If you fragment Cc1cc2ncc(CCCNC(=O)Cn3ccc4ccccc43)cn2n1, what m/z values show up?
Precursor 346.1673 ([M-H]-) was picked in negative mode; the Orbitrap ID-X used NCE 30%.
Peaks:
30-100%: [160.0873]
5-30%: [41.9980 / 173.0712 / 199.0868 / 346.1664]
0-5%: [215.0930]
